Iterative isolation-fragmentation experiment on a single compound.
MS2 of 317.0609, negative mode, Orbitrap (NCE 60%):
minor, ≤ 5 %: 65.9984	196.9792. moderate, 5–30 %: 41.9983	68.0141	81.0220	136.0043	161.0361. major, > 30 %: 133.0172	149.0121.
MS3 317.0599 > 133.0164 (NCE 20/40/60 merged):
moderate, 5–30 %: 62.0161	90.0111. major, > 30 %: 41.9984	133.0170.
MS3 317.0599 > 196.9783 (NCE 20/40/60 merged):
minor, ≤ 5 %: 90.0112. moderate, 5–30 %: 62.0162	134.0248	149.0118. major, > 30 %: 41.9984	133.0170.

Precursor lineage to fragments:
C15H13N2O4S- -(C8H10NO2S)-> C7H3NO2-
C15H13N2O4S- -(C8H10N)-> C7H3NO4S-
Q: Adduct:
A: [M-H]-
Q: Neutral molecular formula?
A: C15H14N2O4S
Q: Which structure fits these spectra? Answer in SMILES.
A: CN(Cc1ccccc1)S(=O)(=O)c1ccc2[nH]c(=O)oc2c1
